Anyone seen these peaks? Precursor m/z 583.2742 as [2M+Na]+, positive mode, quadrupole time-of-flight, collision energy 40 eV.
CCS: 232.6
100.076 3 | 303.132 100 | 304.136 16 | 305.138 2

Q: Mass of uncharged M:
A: 280.1423
Q: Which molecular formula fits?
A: C14H20N2O4
Q: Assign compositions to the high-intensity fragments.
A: 303.132 C14H20N2NaO4+
Q: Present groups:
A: ester; amide
Q: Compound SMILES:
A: CN(C)C(=O)CCOC(=O)c1noc2c1CCCCC2
Q: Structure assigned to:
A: 2-(dimethylcarbamoyl)ethyl 4H,5H,6H,7H,8H-cyclohepta[d][1,2]oxazole-3-carboxylate
